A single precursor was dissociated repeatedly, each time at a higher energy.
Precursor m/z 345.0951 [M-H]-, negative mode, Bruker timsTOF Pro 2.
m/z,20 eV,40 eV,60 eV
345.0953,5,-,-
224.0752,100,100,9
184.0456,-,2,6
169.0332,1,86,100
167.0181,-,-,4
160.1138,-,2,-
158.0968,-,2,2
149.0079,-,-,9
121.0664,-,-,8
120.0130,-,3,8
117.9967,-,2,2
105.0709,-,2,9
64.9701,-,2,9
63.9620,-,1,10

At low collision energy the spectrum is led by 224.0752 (C11H14NO2S-); at high energy, 169.0332 (C8H9O2S-) takes over.
Fragments	224.0752 C11H14NO2S-; 169.0332 C8H9O2S-; 63.9620 O2S-
Formula	C14H22N2O4S2
Smiles	CCc1ccccc1S(=O)(=O)N(CCNS(C)(=O)=O)C1CC1
